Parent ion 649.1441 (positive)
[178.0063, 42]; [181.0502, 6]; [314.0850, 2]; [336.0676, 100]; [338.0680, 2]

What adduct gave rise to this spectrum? [2M+Na]+
What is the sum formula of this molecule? C17H15NO3S
Structure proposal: COc1ccccc1S(=O)Cc1coc(-c2ccccc2)n1
MS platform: Bruker timsTOF Pro 2
Energy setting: 40 eV
CCS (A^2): 239.0
